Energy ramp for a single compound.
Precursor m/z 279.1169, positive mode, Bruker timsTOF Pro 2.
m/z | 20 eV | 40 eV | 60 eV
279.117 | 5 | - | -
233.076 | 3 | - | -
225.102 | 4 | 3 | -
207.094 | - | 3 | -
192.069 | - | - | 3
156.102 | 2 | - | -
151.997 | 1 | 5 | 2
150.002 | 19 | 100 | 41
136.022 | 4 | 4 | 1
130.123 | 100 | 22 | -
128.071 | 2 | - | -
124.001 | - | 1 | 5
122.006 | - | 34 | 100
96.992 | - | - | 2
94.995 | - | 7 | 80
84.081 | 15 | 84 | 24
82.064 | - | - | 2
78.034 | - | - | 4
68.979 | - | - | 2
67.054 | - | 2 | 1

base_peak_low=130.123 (C7H16NO+); base_peak_high=122.006 (C6H4NS+)
1. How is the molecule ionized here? [M+H]+
2. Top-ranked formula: C14H18N2O2S
3. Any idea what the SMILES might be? CCOC1CCN(C(=O)c2cc3sccc3[nH]2)CC1
4. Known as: 4-ethoxy-1-{4H-thieno[3,2-b]pyrrole-5-carbonyl}piperidine
